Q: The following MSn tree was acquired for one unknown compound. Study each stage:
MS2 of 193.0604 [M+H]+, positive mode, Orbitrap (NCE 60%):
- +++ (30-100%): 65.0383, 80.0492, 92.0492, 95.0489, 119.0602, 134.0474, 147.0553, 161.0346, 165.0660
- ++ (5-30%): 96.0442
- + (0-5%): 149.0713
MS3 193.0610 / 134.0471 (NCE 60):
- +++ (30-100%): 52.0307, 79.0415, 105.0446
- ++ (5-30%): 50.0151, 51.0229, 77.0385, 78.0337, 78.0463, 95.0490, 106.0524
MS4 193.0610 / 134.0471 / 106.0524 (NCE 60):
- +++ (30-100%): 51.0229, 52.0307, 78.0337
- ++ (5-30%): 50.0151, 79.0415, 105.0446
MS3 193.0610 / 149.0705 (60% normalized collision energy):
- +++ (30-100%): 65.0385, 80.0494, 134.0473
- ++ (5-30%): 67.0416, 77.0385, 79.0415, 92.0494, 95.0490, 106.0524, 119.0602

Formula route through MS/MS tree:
C9H9N2O3+, minus C2H3O2 gives C7H6N2O+, minus CO gives C6H6N2+
C9H9N2O3+, minus CO2 gives C8H9N2O+
Formula: C9H8N2O3
Smiles: Cn1ncc2c(O)cc(C(=O)O)cc21
